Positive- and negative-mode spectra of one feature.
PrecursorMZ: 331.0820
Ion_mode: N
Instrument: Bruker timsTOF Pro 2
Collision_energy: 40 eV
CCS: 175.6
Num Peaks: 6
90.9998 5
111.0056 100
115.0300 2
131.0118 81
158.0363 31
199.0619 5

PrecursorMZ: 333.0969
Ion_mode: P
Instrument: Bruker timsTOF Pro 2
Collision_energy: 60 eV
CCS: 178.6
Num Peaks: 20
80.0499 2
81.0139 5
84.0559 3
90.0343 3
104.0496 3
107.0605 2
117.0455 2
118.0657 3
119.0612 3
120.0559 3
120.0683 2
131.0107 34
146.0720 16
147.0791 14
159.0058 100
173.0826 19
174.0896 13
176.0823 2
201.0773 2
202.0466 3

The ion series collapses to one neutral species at 332.0893 from 331.0820 as [M-H]-; 332.0896 from 333.0969 as [M+H]+.
Formula: C16H11F3N4O
Fragments: from the [M-H]- precursor, 199.0619 C10H7N4O-; 131.0118 C6H2F3-; 111.0056 C6HF2-
Smiles: Cc1nncn1-c1cccc(NC(=O)c2cc(F)c(F)cc2F)c1
Name: 2,4,5-trifluoro-N-[3-(3-methyl-4H-1,2,4-triazol-4-yl)phenyl]benzamide
